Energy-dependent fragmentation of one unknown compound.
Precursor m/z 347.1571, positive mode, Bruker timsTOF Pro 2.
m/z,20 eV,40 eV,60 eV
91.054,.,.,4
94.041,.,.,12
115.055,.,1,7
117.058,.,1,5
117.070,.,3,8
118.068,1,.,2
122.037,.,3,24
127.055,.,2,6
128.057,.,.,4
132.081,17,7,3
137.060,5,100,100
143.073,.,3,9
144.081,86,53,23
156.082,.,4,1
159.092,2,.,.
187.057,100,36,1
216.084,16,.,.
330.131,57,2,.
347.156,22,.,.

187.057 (C9H9F2O2+) rules the low-energy spectrum, and 137.060 (C8H9O2+) rules the high-energy one.
- Identify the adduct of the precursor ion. [M+H]+
- Determine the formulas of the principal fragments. 330.131 C19H18F2NO2+, 216.084 C10H12F2NO2+, 187.057 C9H9F2O2+, 137.060 C8H9O2+, 132.081 C9H10N+, 122.037 C7H6O2+, 94.041 C6H6O+
- MolecularFormula: C19H20F2N2O2
- Compound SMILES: FC(F)Oc1ccc(CNCCc2c[nH]c3ccccc23)cc1OC
